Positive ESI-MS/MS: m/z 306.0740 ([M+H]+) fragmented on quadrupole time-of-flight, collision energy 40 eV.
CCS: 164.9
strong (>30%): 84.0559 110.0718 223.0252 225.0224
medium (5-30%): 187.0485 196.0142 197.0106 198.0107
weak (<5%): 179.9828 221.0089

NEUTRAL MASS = 305.0655
PRECURSOR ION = C11H12ClF3N5+
FORMULA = C11H11ClF3N5
SMILES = CC(Nc1ncc(C(F)(F)F)cc1Cl)c1nncn1C
NAME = 3-chloro-N-[1-(4-methyl-4H-1,2,4-triazol-3-yl)ethyl]-5-(trifluoromethyl)pyridin-2-amine
